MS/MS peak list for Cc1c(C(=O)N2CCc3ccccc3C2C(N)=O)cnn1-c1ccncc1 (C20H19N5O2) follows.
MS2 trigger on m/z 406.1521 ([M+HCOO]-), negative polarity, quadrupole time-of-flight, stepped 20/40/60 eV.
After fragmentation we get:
x = np.array([93.0460, 117.0459, 118.0402, 158.0719, 184.0511, 199.0873, 201.0670, 207.0562, 208.0640, 223.0880, 317.1413, 360.1469])
RelativeIntensity = np.array([175, 29, 29, 293, 28, 63, 30, 31, 67, 1000, 626, 316])
ann = ["C5H5N2-", "C7H5N2-", "C6H4N3-", "C9H8N3-", "C10H6N3O-", "", "C11H9N2O2-", "C13H7N2O-", "C11H6N5-", "C14H11N2O-", "C19H17N4O-", "C20H18N5O2-"]
Collision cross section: 193.5
